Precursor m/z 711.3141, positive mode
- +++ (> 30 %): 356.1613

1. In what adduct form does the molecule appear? [2M+H]+
2. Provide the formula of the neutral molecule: C19H21N3O4
3. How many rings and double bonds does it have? 11
4. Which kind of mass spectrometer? Bruker timsTOF Pro 2
5. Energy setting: 20 eV
6. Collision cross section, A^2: 259.3
